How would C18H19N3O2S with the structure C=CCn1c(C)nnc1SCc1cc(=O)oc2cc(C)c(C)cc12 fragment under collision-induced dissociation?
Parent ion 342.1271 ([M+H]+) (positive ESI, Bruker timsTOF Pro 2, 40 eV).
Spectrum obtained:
116.0281; 12
122.0717; 18
140.0282; 100
156.0939; 12
159.0810; 30
163.0581; 23
191.0530; 16
219.0477; 14
CCS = 176.0
